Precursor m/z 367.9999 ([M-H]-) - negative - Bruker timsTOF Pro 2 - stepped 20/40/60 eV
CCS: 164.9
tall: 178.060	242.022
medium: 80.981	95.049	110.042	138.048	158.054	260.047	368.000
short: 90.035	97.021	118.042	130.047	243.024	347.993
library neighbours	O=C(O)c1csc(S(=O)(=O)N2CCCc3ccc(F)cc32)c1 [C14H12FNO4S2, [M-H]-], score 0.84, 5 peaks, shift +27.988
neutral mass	369.0065
candidate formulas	C13H8FN3O7S (+1.3 ppm), C11H10F3N3O4S2 (+1.9 ppm), C18H5F2NO6 (-3.6 ppm), C11H3ClF3N9O (-8.0 ppm); 158 CHNOPSFCl formulas within 10 ppm
formula	C11H10F3N3O4S2
fragments	178.060 C6H7F3N3-; 138.048 C6H5FN3-; 80.981 C4HS-
smiles	n1(CC(F)(F)F)nc(NS(=O)(=O)c2cc(C(=O)O)cs2)cc1C
